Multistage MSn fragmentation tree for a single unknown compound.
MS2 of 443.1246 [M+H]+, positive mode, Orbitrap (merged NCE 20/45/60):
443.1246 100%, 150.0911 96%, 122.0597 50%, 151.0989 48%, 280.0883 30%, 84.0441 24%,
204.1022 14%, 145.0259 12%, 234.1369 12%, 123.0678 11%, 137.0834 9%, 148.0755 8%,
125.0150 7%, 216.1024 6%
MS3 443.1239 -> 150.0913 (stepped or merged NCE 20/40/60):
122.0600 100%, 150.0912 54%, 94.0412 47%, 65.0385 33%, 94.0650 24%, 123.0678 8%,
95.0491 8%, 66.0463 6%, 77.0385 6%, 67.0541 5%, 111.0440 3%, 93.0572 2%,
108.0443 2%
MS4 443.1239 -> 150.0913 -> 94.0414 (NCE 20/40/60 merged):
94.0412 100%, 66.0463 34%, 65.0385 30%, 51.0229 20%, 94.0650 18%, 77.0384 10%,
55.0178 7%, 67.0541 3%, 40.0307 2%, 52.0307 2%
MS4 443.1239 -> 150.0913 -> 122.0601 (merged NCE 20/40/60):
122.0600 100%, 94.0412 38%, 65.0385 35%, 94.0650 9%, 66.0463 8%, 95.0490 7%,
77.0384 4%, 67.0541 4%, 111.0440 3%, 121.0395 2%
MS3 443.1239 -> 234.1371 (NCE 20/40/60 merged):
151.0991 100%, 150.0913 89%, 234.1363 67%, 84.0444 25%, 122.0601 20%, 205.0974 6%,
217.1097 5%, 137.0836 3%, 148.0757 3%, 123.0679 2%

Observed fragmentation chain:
C20H22F3N2O4S+ -(C11H10F3NO3S)-> C9H12NO+ -(C3H6N)-> C6H6O+
C20H22F3N2O4S+ -(C11H10F3NO3S)-> C9H12NO+ -(C2H4)-> C7H8NO+
Composition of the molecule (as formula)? C20H21F3N2O4S
Annotated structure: CCOc1ccc(N2CC(CNS(=O)(=O)c3ccccc3C(F)(F)F)CC2=O)cc1
